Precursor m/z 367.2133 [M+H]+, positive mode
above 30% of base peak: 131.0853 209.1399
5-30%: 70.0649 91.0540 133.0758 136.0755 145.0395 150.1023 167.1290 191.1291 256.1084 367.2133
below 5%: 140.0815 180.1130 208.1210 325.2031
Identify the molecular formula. C21H26N4O2. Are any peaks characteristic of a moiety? 91.0540 = benzyl/tropylium. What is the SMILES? CC(=O)Nc1cn[nH]c1C1CCCN(C(=O)C2CCCc3ccccc32)C1. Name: N-{3-[1-(1,2,3,4-tetrahydronaphthalene-1-carbonyl)piperidin-3-yl]-1H-pyrazol-4-yl}acetamide. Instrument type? Orbitrap ID-X. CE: NCE 20/30/60 merged.
